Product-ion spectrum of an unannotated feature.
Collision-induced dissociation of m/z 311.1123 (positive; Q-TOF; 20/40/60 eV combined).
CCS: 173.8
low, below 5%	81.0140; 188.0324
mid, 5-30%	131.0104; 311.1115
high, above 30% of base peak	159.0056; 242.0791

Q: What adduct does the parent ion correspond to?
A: [M+H]+
Q: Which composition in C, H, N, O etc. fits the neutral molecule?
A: C14H13F3N4O
Q: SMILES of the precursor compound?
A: O=C(c1cc(F)c(F)cc1F)N1CCC(n2ccnn2)CC1
